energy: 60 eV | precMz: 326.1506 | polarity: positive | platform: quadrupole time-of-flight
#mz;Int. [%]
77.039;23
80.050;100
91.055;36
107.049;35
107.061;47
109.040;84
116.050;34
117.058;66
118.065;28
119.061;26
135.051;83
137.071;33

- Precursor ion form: [M+H]+
- Neutral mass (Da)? 325.1426
- Determine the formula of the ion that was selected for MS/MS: C18H20N3O3+
- Fragment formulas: 137.071 C7H9N2O+, 118.065 C8H8N+, 117.058 C8H7N+, 116.050 C8H6N+, 107.061 C6H7N2+, 107.049 C7H7O+, 91.055 C7H7+, 80.050 C5H6N+
- Going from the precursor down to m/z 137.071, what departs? C11H11NO2
- what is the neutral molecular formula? C18H19N3O3
- Deduced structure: CCn1cc(C(=O)N2Cc3ccc(C(=O)O)cc3C2)c(C2CC2)n1
